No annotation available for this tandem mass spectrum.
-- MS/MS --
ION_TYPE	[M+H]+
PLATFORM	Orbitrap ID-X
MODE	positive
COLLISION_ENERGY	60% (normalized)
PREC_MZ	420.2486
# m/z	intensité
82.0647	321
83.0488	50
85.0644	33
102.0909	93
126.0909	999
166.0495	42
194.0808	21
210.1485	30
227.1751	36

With [M+H]+ as the ion type, we get M = 420.2486 - 1.0073 = 419.2413.
Neutral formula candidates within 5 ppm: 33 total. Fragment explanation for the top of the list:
C16H34N7O4P +0.8 ppm, 100%
C22H33N3O5 -1.7 ppm, 100%
C18H29N9O3 +4.7 ppm, 100%
Peak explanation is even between C22H33N3O5 and C18H29N9O3. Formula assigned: C22H33N3O5 (-1.7 ppm, RDBE 8).
Peak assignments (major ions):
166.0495 C8H8NO3+, loss of C14H26N2O2
126.0909 C7H12NO+, loss of C15H22N2O4
102.0909 C5H12NO+, loss of C17H22N2O4
83.0488 C5H7O+, loss of C17H27N3O4
82.0647 C5H8N+, loss of C17H26N2O5
What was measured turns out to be CCOC(=O)c1c(C)[nH]c(C(=O)N2CCC(CC(=O)NCC3CCCO3)CC2)c1C, i.e. C22H33N3O5.
